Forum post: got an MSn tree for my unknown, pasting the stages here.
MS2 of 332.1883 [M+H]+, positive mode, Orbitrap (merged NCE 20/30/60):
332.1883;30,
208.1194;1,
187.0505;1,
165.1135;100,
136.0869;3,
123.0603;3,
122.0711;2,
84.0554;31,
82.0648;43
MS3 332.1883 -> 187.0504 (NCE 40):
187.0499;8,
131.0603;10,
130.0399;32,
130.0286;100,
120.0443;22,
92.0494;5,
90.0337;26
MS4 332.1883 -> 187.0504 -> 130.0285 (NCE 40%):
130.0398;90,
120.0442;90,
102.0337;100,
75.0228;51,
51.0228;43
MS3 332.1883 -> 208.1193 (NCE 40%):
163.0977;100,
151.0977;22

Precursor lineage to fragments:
C17H23FN5O+ -(C8H9F)-> C9H14N5O+
Top-ranked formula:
C17H22FN5O
What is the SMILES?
Cc1nc(C2CCN(CC(=O)NCc3ccc(C)c(F)c3)C2)n[nH]1
